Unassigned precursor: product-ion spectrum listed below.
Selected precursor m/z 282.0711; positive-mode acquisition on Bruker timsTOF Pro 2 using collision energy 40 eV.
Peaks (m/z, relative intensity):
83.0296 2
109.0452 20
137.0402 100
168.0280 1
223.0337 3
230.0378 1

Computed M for [M+H]+: 282.0711 - 1.0073 = 281.0638
Of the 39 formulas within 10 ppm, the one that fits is C12H12FN3O2S (+1.4 ppm, RDBE 8).
Assign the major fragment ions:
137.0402 C8H6FO+, loss of C4H7N3OS
109.0452 C7H6F+, loss of C5H7N3O2S; fluorobenzyl
Substructures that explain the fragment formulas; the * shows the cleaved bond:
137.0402 *C(=O)c1cc(C)ccc1F
109.0452 *c1cc(C)ccc1F
It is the C12H12FN3O2S compound drawn as COCc1nsc(NC(=O)c2cc(C)ccc2F)n1.
